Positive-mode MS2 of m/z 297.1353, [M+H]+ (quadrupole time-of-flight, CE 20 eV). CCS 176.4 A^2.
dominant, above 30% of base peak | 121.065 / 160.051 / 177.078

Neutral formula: C16H16N4O2
Molecular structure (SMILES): CC(NC(=O)c1ccnc2c1ncn2C)c1cccc(O)c1
